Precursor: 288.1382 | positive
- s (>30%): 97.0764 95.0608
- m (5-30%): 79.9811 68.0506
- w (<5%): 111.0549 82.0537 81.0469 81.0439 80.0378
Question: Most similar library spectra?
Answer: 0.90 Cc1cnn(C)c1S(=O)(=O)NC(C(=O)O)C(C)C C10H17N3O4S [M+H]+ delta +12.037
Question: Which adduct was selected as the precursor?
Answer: [M+H]+
Question: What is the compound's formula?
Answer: C12H21N3O3S
Question: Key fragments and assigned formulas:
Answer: 97.0764 C5H9N2+; 95.0608 C5H7N2+; 80.0378 C4H4N2+; 79.9811 H2NO2S+; 68.0506 C4H6N+
Question: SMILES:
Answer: CCC1(NS(=O)(=O)c2c(C)cnn2C)CCOCC1
Question: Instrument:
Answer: Bruker timsTOF Pro 2
Question: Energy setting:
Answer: 60 eV
Question: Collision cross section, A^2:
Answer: 163.8
